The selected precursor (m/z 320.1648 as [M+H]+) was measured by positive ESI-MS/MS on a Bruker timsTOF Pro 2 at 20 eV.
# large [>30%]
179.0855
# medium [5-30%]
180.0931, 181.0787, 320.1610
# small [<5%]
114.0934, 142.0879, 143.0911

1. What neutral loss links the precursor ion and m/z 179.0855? C7H11NO2
2. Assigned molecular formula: C13H25N3O4S
3. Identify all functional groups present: amide, sulfonamide
4. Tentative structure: CC(=O)NC(C(=O)N1CCCN(S(C)(=O)=O)CC1)C(C)C
